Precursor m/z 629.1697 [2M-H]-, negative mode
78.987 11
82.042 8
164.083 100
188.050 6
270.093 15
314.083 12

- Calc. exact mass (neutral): 315.0889
- Which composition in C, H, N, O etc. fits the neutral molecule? C12H17N3O5S
- Compute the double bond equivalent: 6
- Candidate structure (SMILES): CS(=O)(=O)CCn1ccc(NC(=O)C2(C(=O)O)CCC2)n1
- Which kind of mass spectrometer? Bruker timsTOF Pro 2
- CE: 40 eV
- CCS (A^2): 231.8
